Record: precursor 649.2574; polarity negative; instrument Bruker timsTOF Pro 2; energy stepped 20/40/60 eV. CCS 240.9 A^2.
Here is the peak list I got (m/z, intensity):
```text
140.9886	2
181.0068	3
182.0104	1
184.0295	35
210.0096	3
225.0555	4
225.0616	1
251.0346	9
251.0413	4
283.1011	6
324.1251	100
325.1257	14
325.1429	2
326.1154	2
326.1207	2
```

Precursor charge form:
[2M-H]-
Monoisotopic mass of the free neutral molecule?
325.1321
Based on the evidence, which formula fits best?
C12H19N7O2S
Name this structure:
3-tert-butyl-1-[2-({7-hydroxy-6-methyl-[1,2,4]triazolo[4,3-b][1,2,4]triazin-3-yl}sulfanyl)ethyl]urea
Structure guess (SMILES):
Cc1nn2c(SCCNC(=O)NC(C)(C)C)nnc2nc1O
